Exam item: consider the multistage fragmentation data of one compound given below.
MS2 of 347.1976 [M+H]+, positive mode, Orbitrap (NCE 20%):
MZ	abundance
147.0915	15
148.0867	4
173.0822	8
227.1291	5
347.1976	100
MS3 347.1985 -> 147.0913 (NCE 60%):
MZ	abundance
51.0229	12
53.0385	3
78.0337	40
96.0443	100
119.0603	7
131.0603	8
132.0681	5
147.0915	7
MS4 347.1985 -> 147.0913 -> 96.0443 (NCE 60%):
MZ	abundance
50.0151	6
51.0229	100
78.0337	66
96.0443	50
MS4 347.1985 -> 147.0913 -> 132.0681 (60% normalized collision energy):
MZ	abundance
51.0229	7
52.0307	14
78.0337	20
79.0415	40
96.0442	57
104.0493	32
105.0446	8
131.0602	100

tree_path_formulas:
C20H23N6+ -(C11H12N4)-> C9H11N2+ -(CH3)-> C8H8N2+
Formula	C20H22N6
Smiles	Cc1cccc(-c2nnc(C)c(N3CCN(c4ccccn4)CC3)n2)c1
Name	6-METHYL-3-(3-METHYLPHENYL)-5-[4-(PYRIDIN-2-YL)PIPERAZIN-1-YL]-1,2,4-TRIAZINE
